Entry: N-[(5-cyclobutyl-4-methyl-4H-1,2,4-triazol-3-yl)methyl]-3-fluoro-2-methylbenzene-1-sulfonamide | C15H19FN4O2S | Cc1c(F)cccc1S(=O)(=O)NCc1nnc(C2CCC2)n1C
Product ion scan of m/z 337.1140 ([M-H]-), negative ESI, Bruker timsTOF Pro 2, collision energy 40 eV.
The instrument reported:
109.046 / 28% C7H6F-, 173.008 / 39% C7H6FO2S-, 188.019 / 2% C7H7FNO2S-, 309.083 / 100% C13H14FN4O2S-, 337.116 / 8% C15H18FN4O2S-
Ion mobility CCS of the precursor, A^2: 181.0
